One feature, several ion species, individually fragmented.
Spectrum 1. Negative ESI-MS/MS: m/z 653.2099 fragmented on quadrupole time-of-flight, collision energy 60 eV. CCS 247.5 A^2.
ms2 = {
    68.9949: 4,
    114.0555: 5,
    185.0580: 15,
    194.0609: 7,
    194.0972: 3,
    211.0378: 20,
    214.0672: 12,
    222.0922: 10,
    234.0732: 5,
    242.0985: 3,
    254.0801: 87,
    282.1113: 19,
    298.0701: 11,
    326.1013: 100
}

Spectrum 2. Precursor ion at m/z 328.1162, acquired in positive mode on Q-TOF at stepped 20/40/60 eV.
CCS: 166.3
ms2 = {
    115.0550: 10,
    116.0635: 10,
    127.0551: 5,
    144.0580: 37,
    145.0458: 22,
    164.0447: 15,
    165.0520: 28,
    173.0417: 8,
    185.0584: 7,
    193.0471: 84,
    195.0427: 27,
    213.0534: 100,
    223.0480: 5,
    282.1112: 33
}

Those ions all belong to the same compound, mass 327.1086 from 653.2099 as [2M-H]-, 327.1089 from 328.1162 as [M+H]+.
State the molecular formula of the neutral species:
C16H16F3NO3
Fragment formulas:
from the [M+H]+ precursor, 282.1112 C15H15F3NO+, 213.0534 C13H9O3+, 195.0427 C11H6F3+, 185.0584 C10H8F3+
Structure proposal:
O=C(NC1(C(=O)O)CCC1)C1CC1c1ccccc1C(F)(F)F
Assigned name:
1-{2-[2-(trifluoromethyl)phenyl]cyclopropaneamido}cyclobutane-1-carboxylic acid
